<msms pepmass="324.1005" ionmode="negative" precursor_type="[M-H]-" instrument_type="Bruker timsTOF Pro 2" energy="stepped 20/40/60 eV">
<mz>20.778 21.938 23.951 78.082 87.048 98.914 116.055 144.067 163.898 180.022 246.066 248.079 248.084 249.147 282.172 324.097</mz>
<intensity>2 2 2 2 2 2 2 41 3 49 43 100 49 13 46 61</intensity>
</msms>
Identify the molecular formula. C16H20ClNO4
Best-matching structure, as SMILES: Cc1cc(Cl)ccc1C(=O)N1CCCC(COC)(C(=O)O)C1
